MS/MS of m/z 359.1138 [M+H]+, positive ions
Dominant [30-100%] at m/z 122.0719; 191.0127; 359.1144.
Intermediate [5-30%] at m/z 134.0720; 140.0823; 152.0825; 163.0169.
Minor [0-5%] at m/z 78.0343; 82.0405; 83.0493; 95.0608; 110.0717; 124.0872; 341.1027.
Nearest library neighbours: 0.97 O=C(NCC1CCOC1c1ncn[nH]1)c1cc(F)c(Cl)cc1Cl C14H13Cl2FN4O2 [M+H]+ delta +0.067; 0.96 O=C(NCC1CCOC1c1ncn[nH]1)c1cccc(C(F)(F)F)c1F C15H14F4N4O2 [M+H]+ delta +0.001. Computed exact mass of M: 358.1053. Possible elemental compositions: C13H19F4N2O3P (-1.2 ppm), C15H14F4N4O2 (+3.4 ppm), C15H22F4OS2 (+4.8 ppm), C11H19N8O2PS (-6.7 ppm), C12H20F6O3S (+7.8 ppm); 108 CHNOPSFCl formulas within 10 ppm. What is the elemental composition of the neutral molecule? C15H14F4N4O2. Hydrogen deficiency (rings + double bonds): 9. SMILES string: O=C(NCC1CCOC1c1ncn[nH]1)c1ccc(F)c(C(F)(F)F)c1. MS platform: Bruker timsTOF Pro 2. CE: stepped 20/40/60 eV. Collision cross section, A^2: 179.9.
